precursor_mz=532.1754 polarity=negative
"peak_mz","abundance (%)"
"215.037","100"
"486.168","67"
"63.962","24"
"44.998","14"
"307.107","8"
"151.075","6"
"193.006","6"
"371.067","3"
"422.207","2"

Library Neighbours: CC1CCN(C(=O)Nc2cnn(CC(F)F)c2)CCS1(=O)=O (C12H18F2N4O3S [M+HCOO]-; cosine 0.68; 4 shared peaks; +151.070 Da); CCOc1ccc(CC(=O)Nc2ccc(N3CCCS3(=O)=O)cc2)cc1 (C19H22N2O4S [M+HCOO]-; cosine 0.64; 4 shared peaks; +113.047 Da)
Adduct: [M+HCOO]-
Neutral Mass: 487.1777
Formula: C24H29N3O6S
Rdbe: 12
Groups: amide; sulfone; methoxy; benzene ring; morpholine; imidazole
Smiles: COc1cc(CS(=O)(=O)c2nc3ccccc3n2CC(=O)N2CC(C)OC(C)C2)cc(OC)c1
Instrument: Orbitrap ID-X
Collision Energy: NCE 20
